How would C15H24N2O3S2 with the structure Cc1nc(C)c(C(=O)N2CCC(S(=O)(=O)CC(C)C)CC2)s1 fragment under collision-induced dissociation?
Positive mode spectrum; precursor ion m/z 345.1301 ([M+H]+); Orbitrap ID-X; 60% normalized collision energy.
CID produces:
127.0449: 100 C6H9NS+
84.0806: 63 C5H10N+
169.0430: 62 C7H9N2OS+
140.0164: 47 C6H6NOS+
223.0901: 39 C11H15N2OS+
113.0293: 23 C5H7NS+
155.0636: 18 C7H11N2S+
183.0587: 18 C8H11N2OS+
191.1178: 11
140.0528: 8 C7H10NS+
126.0371: 8
112.0214: 7 C5H6NS+
